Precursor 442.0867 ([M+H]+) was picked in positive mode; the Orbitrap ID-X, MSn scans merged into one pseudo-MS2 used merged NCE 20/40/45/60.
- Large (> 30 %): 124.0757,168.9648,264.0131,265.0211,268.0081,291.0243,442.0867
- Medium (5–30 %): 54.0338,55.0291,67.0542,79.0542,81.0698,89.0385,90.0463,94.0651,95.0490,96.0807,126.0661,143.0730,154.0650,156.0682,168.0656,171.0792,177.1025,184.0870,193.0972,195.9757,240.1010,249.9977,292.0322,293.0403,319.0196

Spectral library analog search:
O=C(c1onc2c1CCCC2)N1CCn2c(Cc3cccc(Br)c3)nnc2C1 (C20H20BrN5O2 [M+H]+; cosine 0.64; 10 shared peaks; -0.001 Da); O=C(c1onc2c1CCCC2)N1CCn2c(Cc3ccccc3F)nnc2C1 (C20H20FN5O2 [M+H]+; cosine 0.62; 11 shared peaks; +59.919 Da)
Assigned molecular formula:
C20H20BrN5O2
Major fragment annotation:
291.0243 C12H12BrN4+, 264.0131 C11H11BrN3+, 168.9648 C7H6Br+, 124.0757 C7H10NO+, 89.0385 C7H5+
What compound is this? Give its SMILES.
O=C(c1noc2c1CCCC2)N1CCn2c(Cc3cccc(Br)c3)nnc2C1
